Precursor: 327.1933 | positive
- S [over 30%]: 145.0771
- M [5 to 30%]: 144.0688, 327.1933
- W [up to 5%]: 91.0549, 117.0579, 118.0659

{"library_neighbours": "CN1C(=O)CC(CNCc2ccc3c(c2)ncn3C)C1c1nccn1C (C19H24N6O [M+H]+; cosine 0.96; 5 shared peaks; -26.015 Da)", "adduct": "[M+H]+", "neutral_mass": "326.1855", "candidate_formulas": "C17H22N6O (+1.6 ppm), C16H27ClN4O (-4.0 ppm), C16H32ClFOS (+4.2 ppm), C11H27ClN6O3 (+8.3 ppm); 33 CHNOPSFCl formulas within 10 ppm", "formula": "C17H22N6O", "precursor_ion": "C17H23N6O+", "fragments": "145.0771 C9H9N2+, 144.0688 C9H8N2+, 91.0549 C7H7+", "groups": "methoxy, tertiary amine, benzene ring, pyrrolidine, imidazole", "smiles": "n1(C)cc(C2CN(Cc3ccc4c(c3)ncn4C)CC2OC)nn1", "instrument": "Bruker timsTOF Pro 2", "collision_energy": "20/40/60 eV combined", "ccs": "250.2"}
